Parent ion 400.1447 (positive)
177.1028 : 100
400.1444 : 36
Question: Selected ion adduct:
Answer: [M+H]+
Question: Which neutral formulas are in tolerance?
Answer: C17H26N3O4PS (-1.9 ppm), C24H18FN3O2 (-2.2 ppm), C19H21N5O3S (+2.3 ppm); 131 CHNOPSFCl formulas within 10 ppm
Question: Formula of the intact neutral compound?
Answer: C19H21N5O3S
Question: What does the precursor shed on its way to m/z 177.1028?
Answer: C9H9N3O2S
Question: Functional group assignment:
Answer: amide, pyridine, morpholine, thiophene
Question: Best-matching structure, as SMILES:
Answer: O=C(CCc1nc(-c2ccsc2)no1)NCc1ccc(N2CCOCC2)nc1
Question: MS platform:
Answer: Bruker timsTOF Pro 2
Question: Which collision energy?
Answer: 20 eV
Question: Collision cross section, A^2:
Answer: 185.8
